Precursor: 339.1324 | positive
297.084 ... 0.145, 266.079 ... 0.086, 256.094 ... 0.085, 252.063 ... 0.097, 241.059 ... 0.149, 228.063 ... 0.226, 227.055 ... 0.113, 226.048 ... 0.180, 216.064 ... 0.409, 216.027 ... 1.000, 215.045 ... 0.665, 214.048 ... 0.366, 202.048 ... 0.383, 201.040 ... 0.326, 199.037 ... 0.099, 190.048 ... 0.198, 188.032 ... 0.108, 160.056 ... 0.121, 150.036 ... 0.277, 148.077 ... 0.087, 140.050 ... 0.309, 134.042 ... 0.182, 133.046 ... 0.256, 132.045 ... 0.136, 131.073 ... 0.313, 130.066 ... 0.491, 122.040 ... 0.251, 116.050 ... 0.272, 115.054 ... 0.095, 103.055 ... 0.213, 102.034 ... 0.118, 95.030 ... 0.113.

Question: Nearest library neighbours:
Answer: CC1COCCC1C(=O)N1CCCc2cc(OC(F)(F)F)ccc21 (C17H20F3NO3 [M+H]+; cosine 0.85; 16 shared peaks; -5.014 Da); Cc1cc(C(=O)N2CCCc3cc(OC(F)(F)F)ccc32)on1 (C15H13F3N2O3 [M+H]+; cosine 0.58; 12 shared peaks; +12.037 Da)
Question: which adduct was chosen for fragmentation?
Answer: [M+H]+
Question: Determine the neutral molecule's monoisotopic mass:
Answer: 338.1242
Question: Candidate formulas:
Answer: C17H17F3N2O2 (+2.7 ppm), C9H22ClF3N6S (-4.7 ppm), C15H22N4OS2 (+4.8 ppm), C10H22F4N4S2 (+8.6 ppm), C23H15FN2 (+9.5 ppm); 73 CHNOPSFCl formulas within 10 ppm
Question: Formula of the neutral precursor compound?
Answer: C17H17F3N2O2
Question: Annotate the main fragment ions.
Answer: 216.064 C10H9F3NO+, 216.027 C9H5F3NO2+, 130.066 C9H8N+
Question: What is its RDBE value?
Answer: 9
Question: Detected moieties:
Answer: amide, nitrile, benzene ring, trifluoromethyl
Question: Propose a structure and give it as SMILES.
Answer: N#CC1(C(=O)N2CCCc3cc(OC(F)(F)F)ccc32)CCCC1
Question: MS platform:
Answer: Bruker timsTOF Pro 2
Question: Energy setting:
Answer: 60 eV
Question: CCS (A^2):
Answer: 174.8
